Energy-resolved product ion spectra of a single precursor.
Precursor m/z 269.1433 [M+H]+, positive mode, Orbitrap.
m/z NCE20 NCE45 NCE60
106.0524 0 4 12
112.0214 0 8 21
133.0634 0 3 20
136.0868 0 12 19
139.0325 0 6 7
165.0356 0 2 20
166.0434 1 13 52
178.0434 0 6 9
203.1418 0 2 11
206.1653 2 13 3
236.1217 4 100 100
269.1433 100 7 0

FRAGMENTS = 206.1653 C12H20N3+; 203.1418 C12H17N3+; 166.0434 C7H8N3S+; 165.0356 C7H7N3S+; 136.0868 C7H10N3+; 133.0634 C7H7N3+; 106.0524 C6H6N2+
FORMULA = C12H20N4OS
SMILES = CC(C)CCNc1ncnc2c1S(=N)(=O)CCC2
